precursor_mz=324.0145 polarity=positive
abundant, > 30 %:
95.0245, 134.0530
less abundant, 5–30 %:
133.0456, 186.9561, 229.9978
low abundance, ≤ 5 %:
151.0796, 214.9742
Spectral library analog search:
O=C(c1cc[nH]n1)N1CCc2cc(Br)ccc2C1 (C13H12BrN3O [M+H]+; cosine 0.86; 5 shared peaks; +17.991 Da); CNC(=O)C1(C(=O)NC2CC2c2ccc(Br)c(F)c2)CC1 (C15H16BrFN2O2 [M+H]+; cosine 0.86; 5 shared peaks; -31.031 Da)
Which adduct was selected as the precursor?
[M+H]+
Which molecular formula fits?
C13H11BrFN3O
Write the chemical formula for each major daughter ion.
186.9561 C7H5BrF+; 134.0530 C9H7F+; 95.0245 C4H3N2O+
Give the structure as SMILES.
O=C(NC1CC1c1ccc(Br)c(F)c1)c1cn[nH]c1
Instrument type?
Bruker timsTOF Pro 2
CE:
40 eV
Collision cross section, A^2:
171.0
